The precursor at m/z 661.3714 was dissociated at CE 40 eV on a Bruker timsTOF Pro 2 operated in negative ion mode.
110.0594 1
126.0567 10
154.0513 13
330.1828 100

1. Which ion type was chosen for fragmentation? [2M-H]-
2. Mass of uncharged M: 331.1896
3. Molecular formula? C18H25N3O3
4. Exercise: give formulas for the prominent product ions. 330.1828 C18H24N3O3-; 154.0513 C7H8NO3-; 126.0567 C6H8NO2-
5. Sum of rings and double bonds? 8
6. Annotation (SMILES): Cc1cccc(N2CCN(C(=O)CN3CCCC3C(=O)O)CC2)c1
7. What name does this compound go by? 1-{2-[4-(3-methylphenyl)piperazin-1-yl]-2-oxoethyl}pyrrolidine-2-carboxylic acid
